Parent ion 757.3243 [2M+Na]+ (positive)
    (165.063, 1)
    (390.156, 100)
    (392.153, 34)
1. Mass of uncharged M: 367.1663
2. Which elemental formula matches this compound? C18H26ClN3O3
3. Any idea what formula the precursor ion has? C36H52Cl2N6NaO6+
4. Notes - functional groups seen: amide; urea; benzene ring; aryl chloride
5. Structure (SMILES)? CCNC(=O)C(C)NC(=O)NCC1(c2cccc(Cl)c2)CCOCC1
6. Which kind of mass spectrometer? Bruker timsTOF Pro 2
7. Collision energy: 20/40/60 eV combined
8. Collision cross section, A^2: 274.6
